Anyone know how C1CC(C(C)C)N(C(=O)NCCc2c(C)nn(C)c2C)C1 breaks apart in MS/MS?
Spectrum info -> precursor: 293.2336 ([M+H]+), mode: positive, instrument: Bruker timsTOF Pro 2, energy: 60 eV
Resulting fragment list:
80.0498:14 C5H6N+
81.0570:10 C5H7N+
82.0653:24 C5H8N+
84.0810:22 C5H10N+
94.0655:8 C6H8N+
95.0859:5 C7H11+
96.0816:7 C6H10N+
98.0968:21 C6H12N+
109.0765:8 C6H9N2+
112.1124:8 C7H14N+
121.0763:8 C7H9N2+
122.0840:15 C7H10N2+
123.0919:11 C7H11N2+
124.0993:4 C7H12N2+
137.1078:100 C8H13N2+
180.1133:5 C9H14N3O+
CCS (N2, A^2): 169.1
